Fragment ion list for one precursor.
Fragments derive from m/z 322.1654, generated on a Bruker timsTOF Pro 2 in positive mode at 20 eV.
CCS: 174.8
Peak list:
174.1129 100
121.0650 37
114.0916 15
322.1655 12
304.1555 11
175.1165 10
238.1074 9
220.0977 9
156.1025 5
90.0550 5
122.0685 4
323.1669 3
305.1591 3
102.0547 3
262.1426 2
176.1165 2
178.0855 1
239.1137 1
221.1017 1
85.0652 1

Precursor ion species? [M+H]+. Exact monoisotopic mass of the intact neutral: 321.1576. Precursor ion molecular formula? C17H24NO5+. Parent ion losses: H2O (water) to 304.1555. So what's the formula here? C17H23NO5. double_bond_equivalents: 7. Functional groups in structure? carboxylic acid; amide; methoxy; benzene ring. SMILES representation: COc1ccc(CC(=O)N(CCC(=O)O)C2CCOCC2)cc1.
